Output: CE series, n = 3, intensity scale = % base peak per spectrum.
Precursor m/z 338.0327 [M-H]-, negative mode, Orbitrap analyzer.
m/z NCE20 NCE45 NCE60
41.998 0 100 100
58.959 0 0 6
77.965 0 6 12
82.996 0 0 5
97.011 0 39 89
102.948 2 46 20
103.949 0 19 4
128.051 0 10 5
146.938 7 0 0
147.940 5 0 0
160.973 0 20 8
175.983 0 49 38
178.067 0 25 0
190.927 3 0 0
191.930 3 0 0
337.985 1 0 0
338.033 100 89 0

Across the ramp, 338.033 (C12H14F2NO4S2-) is the base peak at the low end and 41.998 (CNO-) at the high end.
FRAGMENTS	77.965 NO2S-; 41.998 CNO-
FORMULA	C12H15F2NO4S2
SMILES	Cc1ccsc1S(=O)(=O)NC(=O)C(F)(F)C1CCOCC1
